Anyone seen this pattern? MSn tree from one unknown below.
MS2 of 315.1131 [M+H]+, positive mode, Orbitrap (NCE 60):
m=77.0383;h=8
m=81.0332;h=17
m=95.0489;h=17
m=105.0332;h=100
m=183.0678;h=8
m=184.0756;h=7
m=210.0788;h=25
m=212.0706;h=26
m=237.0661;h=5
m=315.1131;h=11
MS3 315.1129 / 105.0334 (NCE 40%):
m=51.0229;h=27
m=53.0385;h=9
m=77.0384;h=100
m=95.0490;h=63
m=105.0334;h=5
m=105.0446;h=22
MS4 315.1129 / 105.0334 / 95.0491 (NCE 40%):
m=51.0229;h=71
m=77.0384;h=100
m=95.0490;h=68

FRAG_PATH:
C20H15N2O2+, minus C13H10N2O gives C7H5O+
Based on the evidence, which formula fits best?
C20H14N2O2
SMILES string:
O=C(Nc1ccc2nc(-c3ccccc3)oc2c1)c1ccccc1
What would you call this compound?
N-(2-phenyl-1,3-benzoxazol-6-yl)benzamide
